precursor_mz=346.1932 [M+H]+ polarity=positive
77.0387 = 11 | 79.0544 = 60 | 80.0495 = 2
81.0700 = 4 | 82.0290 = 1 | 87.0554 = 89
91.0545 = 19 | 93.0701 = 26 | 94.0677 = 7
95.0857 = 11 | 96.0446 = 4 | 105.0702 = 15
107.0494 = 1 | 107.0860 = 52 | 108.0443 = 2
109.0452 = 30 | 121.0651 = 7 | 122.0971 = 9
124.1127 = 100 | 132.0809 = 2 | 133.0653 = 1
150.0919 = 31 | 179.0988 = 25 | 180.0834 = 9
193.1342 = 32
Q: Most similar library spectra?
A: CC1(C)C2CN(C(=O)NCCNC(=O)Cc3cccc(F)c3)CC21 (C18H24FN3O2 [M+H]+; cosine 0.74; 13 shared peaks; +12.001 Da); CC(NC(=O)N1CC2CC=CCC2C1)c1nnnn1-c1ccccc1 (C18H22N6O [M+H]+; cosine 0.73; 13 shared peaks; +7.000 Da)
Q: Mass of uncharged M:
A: 345.1853
Q: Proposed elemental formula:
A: C19H24FN3O2
Q: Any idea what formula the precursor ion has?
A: C19H25FN3O2+
Q: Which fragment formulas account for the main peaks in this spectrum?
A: 150.0919 C9H12NO+, 124.1127 C8H14N+, 107.0860 C8H11+, 87.0554 C3H7N2O+, 79.0544 C6H7+
Q: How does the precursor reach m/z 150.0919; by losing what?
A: C10H13FN2O
Q: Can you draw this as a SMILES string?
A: c1(F)cccc(CC(=O)NCCNC(=O)N2CC3CC=CCC3C2)c1
Q: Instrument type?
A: Bruker timsTOF Pro 2
Q: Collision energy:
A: 40 eV
Q: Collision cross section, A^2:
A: 190.7
